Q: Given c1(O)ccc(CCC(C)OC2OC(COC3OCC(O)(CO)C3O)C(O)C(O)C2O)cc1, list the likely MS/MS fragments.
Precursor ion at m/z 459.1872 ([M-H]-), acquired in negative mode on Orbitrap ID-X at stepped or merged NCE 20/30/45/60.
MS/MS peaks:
59.0136(41) <C2H3O2->,71.0137(33) <C3H3O2->,73.0293(20) <C3H5O2->,85.0293(18) <C4H5O2->,101.0244(44) <C4H5O3->,165.0919(100) <C10H13O2->,327.1427(22),459.1843(68)
